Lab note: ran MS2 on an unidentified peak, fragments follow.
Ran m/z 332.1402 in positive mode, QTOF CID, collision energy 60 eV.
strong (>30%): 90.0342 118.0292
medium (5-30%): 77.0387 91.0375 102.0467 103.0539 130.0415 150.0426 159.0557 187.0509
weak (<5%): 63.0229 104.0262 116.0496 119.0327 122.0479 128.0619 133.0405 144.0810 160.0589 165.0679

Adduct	[M+H]+
Formula	C20H17N3O2
Smiles	c1ccc(C(=O)N2CC3(CC3)c3ccccc32)cc1-c1nnc(C)o1
